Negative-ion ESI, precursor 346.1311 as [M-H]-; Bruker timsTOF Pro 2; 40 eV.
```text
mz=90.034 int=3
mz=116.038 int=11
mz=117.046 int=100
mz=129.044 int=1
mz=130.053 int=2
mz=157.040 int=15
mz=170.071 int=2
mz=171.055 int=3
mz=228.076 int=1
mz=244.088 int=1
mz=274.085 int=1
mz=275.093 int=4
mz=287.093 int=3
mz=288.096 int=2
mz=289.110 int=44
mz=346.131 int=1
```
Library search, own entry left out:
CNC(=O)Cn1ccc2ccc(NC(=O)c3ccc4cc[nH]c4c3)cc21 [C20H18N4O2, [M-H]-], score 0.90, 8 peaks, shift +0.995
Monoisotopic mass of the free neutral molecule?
347.1382
Formula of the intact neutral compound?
C19H17N5O2
Can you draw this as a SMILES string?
CNC(=O)Cn1ccc2ccc(NC(=O)c3cccc4[nH]ncc34)cc21
